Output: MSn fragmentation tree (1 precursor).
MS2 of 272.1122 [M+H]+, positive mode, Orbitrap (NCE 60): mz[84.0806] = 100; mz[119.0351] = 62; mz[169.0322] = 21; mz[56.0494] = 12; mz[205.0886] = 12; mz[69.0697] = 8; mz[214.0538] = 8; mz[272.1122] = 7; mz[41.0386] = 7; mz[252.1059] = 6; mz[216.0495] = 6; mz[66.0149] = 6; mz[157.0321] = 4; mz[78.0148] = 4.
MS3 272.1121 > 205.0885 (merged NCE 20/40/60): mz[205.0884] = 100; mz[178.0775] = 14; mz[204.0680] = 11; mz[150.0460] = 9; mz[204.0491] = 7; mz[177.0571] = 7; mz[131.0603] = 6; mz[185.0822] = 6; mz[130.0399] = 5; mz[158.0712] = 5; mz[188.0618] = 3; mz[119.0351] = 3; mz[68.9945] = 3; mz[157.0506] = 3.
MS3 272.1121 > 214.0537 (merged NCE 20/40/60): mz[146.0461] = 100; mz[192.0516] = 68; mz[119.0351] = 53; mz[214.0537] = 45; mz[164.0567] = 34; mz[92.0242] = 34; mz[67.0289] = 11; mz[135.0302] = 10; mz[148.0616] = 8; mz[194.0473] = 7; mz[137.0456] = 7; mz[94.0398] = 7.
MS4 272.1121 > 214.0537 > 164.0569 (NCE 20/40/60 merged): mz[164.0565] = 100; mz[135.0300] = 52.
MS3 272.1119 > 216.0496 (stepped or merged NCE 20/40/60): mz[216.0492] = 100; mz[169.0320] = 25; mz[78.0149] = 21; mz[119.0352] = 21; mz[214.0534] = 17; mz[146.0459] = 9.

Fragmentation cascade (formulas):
C11H13F3N5+ -(CH8F2)-> C10H5FN5+
C11H13F3N5+ -(C4H8)-> C7H5F3N5+
{"formula": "C11H12F3N5", "smiles": "FC(F)(F)c1nc(N2CCCCC2)c2[nH]cnc2n1"}
